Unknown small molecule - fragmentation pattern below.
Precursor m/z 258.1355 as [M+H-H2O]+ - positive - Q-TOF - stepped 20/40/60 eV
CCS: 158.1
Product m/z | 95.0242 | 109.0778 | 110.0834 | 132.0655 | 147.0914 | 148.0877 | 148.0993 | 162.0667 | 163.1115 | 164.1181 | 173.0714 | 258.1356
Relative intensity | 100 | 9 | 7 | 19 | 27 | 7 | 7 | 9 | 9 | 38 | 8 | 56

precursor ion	C13H16N5O+
formula	C13H17N5O2
groups	amide; pyrazole
smiles	C1CC(NC(=O)c2cc[nH]n2)C(c2cn(C)nc2C)O1
